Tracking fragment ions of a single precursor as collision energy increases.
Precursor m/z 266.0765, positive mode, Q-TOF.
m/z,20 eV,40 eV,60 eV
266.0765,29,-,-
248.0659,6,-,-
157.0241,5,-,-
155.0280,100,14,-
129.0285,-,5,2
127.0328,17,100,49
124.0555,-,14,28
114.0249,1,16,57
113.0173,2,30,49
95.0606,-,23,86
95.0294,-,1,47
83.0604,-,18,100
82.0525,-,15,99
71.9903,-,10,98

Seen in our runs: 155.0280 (C6H7N2OS+) tops the low-energy scan, 83.0604 (C4H7N2+) tops the high-energy scan.
Which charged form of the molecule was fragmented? [M+H]+
Give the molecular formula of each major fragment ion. 155.0280 C6H7N2OS+, 127.0328 C5H7N2S+, 124.0555 C7H7FN+, 114.0249 C4H6N2S+, 113.0173 C4H5N2S+, 95.0294 C6H4F+, 83.0604 C4H7N2+, 82.0525 C4H6N2+
Chemical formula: C12H12FN3OS
Annotated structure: Cn1ccnc1SCC(=O)Nc1cccc(F)c1
